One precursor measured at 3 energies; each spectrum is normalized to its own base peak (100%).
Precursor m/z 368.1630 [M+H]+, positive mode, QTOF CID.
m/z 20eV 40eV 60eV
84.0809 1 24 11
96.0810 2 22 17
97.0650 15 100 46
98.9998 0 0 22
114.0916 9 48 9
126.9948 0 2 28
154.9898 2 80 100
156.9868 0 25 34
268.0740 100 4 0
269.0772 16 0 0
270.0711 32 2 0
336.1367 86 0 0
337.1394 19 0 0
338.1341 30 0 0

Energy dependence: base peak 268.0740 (C13H15ClNO3+) at low CE -> 154.9898 (C7H4ClO2+) at high CE.
FRAGMENTS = 336.1367 C18H23ClNO3+; 268.0740 C13H15ClNO3+; 154.9898 C7H4ClO2+; 126.9948 C6H4ClO+; 114.0916 C6H12NO+; 98.9998 C5H4Cl+; 97.0650 C6H9O+; 96.0810 C6H10N+
FORMULA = C19H26ClNO4
SMILES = COC1(CNC(=O)c2cc(Cl)ccc2OC2CCCC2)CCOCC1
